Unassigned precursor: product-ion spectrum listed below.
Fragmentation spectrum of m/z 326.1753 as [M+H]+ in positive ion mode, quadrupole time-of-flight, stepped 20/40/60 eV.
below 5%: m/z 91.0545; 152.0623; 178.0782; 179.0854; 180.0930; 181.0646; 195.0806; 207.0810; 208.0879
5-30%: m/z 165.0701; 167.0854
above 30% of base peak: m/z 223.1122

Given [M+H]+, one obtains M = 326.1753 - 1.0073 = 325.1680 Da.
formula_candidates=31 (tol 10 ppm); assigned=C20H23NO3; error=+0.7 ppm; rdbe=10
Assign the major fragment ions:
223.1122 C16H15O+, loss of C4H9NO2
195.0806 C14H11O+, loss of C6H13NO2
180.0930 C14H12+, loss of C6H12NO3
179.0854 C14H11+, loss of C6H13NO3
167.0854 C13H11+, loss of C7H13NO3
165.0701 C13H9+, loss of C7H15NO3
152.0623 C12H8+, loss of C8H16NO3
Candidate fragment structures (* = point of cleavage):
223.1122 *Cc1ccc(-c2ccc3c(c2)CC(C)O3)cc1
195.0806 *c1ccc(-c2ccc3c(c2)CC(*)O3)cc1
ID: CC1Cc2cc(-c3ccc(CNC(=O)C(C)(C)O)cc3)ccc2O1  FORMULA: C20H23NO3
